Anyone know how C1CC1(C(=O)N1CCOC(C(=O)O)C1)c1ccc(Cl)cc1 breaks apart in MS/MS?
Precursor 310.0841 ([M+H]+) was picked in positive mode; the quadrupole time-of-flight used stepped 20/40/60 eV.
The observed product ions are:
86.061  3
115.055  51
116.063  61
125.016  2
151.032  100
179.027  24
282.090  3
310.085  7
